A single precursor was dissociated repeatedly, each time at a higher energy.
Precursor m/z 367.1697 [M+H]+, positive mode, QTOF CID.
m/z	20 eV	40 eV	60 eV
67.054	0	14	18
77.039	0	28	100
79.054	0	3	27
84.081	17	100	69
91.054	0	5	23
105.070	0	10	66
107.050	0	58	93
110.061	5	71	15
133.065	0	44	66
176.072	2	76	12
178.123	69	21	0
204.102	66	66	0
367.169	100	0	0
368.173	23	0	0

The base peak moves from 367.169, C18H27N2O4S+, at the lowest energy to 77.039, C6H5+, at the highest.
What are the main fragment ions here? 204.102 C12H14NO2+; 178.123 C11H16NO+; 176.072 C10H10NO2+; 133.065 C9H9O+; 110.061 C6H8NO+; 107.050 C7H7O+; 105.070 C8H9+; 91.054 C7H7+
Best-fit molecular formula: C18H26N2O4S
Deduced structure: CS(=O)(=O)CC1(CNC(=O)N2CCC(Oc3ccccc3)CC2)CC1
Library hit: N-{[1-(methanesulfonylmethyl)cyclopropyl]methyl}-4-phenoxypiperidine-1-carboxamide
